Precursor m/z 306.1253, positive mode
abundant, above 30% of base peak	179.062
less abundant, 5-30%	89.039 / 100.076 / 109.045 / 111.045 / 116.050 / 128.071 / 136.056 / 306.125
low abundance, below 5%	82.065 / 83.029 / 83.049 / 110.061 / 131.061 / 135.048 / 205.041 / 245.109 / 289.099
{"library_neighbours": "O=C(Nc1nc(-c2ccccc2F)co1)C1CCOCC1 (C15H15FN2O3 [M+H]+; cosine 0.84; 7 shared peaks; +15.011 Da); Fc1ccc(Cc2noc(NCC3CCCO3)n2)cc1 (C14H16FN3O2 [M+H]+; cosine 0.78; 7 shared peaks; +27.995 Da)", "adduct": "[M+H]+", "formula": "C15H16FN3O3", "name": "N'-[4-(2-fluorophenyl)-1,3-oxazol-2-yl]hexanediamide", "smiles": "NC(=O)CCCCC(=O)Nc1nc(-c2ccccc2F)co1", "instrument": "Bruker timsTOF Pro 2", "collision_energy": "20/40/60 eV combined", "ccs": "168.2"}
